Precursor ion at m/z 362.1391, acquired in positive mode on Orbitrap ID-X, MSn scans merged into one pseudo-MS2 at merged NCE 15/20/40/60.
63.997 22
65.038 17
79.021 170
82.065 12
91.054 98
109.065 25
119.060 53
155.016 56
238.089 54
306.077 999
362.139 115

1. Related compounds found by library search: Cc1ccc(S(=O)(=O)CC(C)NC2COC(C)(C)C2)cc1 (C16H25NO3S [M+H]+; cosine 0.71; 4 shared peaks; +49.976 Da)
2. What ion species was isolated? [M+Na]+
3. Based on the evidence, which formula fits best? C17H25NO4S
4. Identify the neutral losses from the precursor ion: C4H8 (butene) to 306.077
5. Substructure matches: ester, sulfonamide, benzene ring
6. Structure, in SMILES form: C=CC(C)C(NS(=O)(=O)c1ccc(C)cc1)C(=O)OC(C)(C)C
